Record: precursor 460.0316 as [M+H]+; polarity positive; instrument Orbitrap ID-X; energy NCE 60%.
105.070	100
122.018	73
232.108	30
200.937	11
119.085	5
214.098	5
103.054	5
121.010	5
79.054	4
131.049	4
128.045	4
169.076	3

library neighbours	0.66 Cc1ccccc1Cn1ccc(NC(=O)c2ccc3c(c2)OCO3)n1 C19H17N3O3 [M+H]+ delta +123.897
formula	C20H18BrN3O3S
precursor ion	C20H19BrN3O3S+
rdbe	13
smiles	O=C(CSc1ccc(Br)cc1)Nc1cn(CCc2ccccc2)nc1C(=O)O
